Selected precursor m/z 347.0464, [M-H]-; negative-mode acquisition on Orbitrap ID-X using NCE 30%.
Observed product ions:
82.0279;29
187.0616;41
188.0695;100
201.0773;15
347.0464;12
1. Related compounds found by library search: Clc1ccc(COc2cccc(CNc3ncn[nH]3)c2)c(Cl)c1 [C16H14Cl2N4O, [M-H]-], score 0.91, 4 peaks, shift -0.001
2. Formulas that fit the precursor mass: C16H22Cl2S2 (-0.9 ppm), C14H9F5N2O3 (+1.0 ppm), C16H14Cl2N4O (-2.3 ppm), C10H20O9S2 (-3.4 ppm); 68 CHNOPSFCl formulas within 5 ppm
3. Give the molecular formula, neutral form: C16H14Cl2N4O
4. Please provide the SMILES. Clc1cccc(Cl)c1COc1cccc(CNc2ncn[nH]2)c1
5. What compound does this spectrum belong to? N-{3-[(2,6-dichlorobenzyl)oxy]benzyl}-4H-1,2,4-triazol-3-amine
